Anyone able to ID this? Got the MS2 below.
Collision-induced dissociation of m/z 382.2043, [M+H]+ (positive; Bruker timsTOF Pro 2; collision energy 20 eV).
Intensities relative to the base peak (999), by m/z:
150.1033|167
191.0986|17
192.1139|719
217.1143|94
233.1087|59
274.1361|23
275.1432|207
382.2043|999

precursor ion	C21H25FN5O+
formula	C21H24FN5O
rdbe	12
smiles	Cc1cc(CN2CCOCC2c2c(C)nn(-c3ccccc3F)c2C)ncn1
name	3-[1-(2-fluorophenyl)-3,5-dimethyl-1H-pyrazol-4-yl]-4-[(6-methylpyrimidin-4-yl)methyl]morpholine
